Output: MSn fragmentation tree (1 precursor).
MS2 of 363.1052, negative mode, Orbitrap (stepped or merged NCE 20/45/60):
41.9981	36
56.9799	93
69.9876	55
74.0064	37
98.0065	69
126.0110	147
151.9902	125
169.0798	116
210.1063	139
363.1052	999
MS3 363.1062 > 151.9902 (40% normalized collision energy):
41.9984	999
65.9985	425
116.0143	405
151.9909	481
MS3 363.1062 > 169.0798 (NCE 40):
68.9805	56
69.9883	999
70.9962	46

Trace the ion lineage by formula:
C17H20ClN4OS- -(C10H17N3S)-> C7H3ClNO-
C17H20ClN4OS- -(C9H7ClN2O)-> C8H13N2S-
So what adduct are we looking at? [M-H]-. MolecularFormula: C17H21ClN4OS. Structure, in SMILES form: c1(CN2CCCN(C(=O)Nc3cccc(Cl)c3)CC2)csc(C)n1.
